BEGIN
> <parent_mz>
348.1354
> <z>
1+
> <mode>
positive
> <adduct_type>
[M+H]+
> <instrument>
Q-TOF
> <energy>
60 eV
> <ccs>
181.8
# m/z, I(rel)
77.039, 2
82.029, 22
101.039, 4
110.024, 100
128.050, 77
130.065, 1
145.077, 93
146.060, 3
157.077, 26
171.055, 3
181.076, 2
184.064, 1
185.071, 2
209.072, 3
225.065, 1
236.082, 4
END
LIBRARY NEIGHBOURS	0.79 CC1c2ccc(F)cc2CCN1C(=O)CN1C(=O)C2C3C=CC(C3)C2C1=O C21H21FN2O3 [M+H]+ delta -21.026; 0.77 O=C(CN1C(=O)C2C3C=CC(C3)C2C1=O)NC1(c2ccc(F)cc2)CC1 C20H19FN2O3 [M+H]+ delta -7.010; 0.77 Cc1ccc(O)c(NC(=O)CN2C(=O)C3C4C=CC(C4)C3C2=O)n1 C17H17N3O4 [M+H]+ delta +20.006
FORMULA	C20H17N3O3
PRECURSOR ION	C20H18N3O3+
GROUPS	amide, imide, benzene ring, pyridine
SMILES	O=C(CN1C(=O)C2C3C=CC(C3)C2C1=O)Nc1ccc2ccccc2n1
